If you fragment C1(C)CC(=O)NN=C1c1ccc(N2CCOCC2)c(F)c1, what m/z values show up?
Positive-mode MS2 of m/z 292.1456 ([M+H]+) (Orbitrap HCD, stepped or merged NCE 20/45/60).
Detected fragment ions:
56.0494:4 111.0552:7 123.0478:4 162.0715:5 163.0665:5 207.0931:6 232.0885:9 233.0965:6 248.1199:24 264.1514:7 291.1388:5 292.1466:100
